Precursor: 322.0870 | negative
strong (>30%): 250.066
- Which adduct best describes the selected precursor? [M-H]-
- exact_mass_neutral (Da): 323.0940
- Candidate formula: C14H17N3O4S
- Suggested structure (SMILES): N#Cc1cncc(S(=O)(=O)N(CCC(=O)O)C2CCCC2)c1
- MS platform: Orbitrap ID-X
- Energy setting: 20% (normalized)
